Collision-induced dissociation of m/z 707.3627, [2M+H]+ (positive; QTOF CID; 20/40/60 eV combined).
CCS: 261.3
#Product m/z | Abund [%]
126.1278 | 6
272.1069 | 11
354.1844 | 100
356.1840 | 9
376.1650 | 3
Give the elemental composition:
C17H27N3O3S
Unsaturation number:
6
What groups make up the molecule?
amide, tertiary amine, sulfonamide, benzene ring
Report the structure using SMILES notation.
Cc1cc(S(N)(=O)=O)cc(NC(=O)CN(C)C2CCCCC2)c1C
